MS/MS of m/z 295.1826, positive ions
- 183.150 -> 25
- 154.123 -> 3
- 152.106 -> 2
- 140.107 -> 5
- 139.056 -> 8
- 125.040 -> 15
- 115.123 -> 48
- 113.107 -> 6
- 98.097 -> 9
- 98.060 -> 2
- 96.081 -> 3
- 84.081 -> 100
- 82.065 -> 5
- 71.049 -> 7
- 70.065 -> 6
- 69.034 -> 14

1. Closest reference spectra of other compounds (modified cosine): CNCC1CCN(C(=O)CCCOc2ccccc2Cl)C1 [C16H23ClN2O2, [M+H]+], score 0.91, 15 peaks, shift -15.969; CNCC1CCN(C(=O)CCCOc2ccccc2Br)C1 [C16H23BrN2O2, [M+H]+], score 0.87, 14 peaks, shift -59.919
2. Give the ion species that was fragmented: [M+H]+
3. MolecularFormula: C16H23FN2O2
4. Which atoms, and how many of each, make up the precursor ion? C16H24FN2O2+
5. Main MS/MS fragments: 183.150 C10H19N2O+; 115.123 C6H15N2+; 84.081 C5H10N+
6. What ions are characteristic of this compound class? 70.065 = pyrrolinium (proline/pyrrolidine immonium)
7. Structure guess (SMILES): CNCC1CCN(C(=O)CCCOc2ccccc2F)C1
8. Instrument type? Bruker timsTOF Pro 2
9. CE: 40 eV
10. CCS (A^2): 161.2
